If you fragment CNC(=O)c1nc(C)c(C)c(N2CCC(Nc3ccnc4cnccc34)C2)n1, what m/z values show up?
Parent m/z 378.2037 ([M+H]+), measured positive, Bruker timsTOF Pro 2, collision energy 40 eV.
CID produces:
174.1033 439 C10H12N3+
205.1090 321 C10H13N4O+
215.1297 275 C12H15N4+
233.1402 999 C12H17N4O+
291.1350 206 C16H15N6+
319.1664 154 C18H19N6+
378.2039 318 C20H24N7O+
